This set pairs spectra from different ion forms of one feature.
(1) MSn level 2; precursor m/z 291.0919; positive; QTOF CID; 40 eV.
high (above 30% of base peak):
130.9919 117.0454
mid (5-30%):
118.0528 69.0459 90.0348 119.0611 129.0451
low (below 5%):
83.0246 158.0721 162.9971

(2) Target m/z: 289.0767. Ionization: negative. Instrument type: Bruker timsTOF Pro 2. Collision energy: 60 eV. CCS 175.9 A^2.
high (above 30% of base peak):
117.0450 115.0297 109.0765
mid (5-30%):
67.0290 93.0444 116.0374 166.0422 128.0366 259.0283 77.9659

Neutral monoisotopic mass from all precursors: 290.0846 from 291.0919 as [M+H]+, 290.0840 from 289.0767 as [M-H]-.
{"formula": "C13H14N4O2S", "fragments": "from the [M+H]+ precursor, 130.9919 C3H3N2O2S+, 118.0528 C7H6N2+, 117.0454 C7H5N2+, 90.0348 C6H4N+, 69.0459 C3H5N2+", "smiles": "n1(C(C)C)cc(S(=O)(=O)Nc2ccccc2C#N)cn1"}
